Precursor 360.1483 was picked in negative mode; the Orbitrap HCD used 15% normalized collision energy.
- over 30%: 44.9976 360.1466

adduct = [M+Cl]-
formula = C19H23N3O2
smiles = CCC(C(=O)NCCn1cnc(C2CC2)cc1=O)c1ccccc1
